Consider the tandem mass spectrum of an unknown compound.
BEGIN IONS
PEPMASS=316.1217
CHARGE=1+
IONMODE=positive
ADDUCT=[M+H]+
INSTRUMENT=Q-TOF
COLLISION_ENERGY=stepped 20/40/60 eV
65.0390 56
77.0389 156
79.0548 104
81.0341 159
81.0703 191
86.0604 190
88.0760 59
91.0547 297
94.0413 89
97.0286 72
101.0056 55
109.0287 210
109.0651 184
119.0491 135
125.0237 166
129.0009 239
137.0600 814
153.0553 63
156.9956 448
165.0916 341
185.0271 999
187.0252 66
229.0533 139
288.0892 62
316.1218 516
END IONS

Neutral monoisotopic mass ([M+H]+): 316.1217 - 1.0073 = 315.1144 Da
10 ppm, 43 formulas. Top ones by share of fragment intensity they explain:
C14H21NO5S +1.2 ppm, 99%
C13H19FN3O3P -1.2 ppm, 87%
C14H19ClFN3O2 -1.8 ppm, 91%
C16H18N3O2P +2.4 ppm, 89%
Chosen: C14H21NO5S. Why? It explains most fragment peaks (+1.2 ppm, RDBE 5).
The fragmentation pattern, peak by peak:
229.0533 C10H13O4S+, loss of morpholine (C4H9NO)
185.0271 C8H9O3S+, loss of C6H13NO2
165.0916 C10H13O2+, loss of C4H9NO3S
137.0600 C8H9O2+, loss of C6H13NO3S
119.0491 C8H7O+, loss of C6H15NO4S
109.0651 C7H9O+, loss of C7H13NO4S
91.0547 C7H7+, loss of C7H15NO5S
86.0604 C4H8NO+, loss of C10H14O4S
77.0389 C6H5+, loss of C8H17NO5S; phenyl
Each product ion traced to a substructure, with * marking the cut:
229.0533 *S(=O)(=O)c1cc(OCC)ccc1OCC
165.0916 *c1cc(OCC)ccc1OCC
86.0604 *N1CCOCC1
So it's CCOc1ccc(OCC)c(S(=O)(=O)N2CCOCC2)c1, which fits C14H21NO5S.
